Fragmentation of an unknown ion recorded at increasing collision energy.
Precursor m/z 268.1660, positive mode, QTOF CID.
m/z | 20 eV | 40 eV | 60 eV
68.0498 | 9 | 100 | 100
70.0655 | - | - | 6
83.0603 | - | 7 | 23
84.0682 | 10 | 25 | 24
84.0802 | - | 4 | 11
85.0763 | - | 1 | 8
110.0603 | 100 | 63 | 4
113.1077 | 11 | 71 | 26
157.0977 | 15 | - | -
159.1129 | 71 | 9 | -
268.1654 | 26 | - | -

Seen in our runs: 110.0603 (C6H8NO+) tops the low-energy scan, 68.0498 (C4H6N+) tops the high-energy scan.
- Note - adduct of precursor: [M+H]+
- Molecular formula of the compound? C13H21N3O3
- In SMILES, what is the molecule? Cc1noc(C)c1CN1CCN(C(C)C(=O)O)CC1
- Give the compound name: 2-{4-[(3,5-dimethyl-1,2-oxazol-4-yl)methyl]piperazin-1-yl}propanoic acid
